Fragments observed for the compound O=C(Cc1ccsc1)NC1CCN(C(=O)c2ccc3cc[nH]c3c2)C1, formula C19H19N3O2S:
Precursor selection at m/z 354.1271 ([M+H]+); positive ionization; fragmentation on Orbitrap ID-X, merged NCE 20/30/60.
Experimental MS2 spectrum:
"m/z","intensidade","atribuição"
"116.0492","6","C8H6N+"
"134.0597","17",""
"144.0441","100","C9H6NO+"
"354.1270","2","C19H20N3O2S+"
